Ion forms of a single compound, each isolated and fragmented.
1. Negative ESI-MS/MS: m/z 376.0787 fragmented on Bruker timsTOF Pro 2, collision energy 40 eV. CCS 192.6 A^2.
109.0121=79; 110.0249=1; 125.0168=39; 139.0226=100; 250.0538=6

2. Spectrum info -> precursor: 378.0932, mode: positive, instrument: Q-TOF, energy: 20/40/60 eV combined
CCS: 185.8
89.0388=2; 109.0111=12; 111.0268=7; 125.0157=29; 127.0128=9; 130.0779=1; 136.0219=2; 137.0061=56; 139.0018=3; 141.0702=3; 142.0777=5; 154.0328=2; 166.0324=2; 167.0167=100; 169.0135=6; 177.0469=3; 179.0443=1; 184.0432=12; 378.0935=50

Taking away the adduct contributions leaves 377.0860 from 376.0787 as [M-H]-; 377.0859 from 378.0932 as [M+H]+.
- So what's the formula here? C19H20ClNO3S
- Assign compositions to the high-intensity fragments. from the [M+H]+ precursor, 184.0432 C8H10NO2S+; 167.0167 C8H7O2S+; 137.0061 C7H5OS+; 125.0157 C7H6Cl+; 109.0111 C6H5S+
- Identify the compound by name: N-{3-[(4-chlorophenyl)methyl]oxolan-3-yl}-4H,6H,7H-thieno[3,2-c]pyran-2-carboxamide
- Give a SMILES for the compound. c1cc(Cl)ccc1CC1(NC(=O)c2cc3c(s2)CCOC3)CCOC1
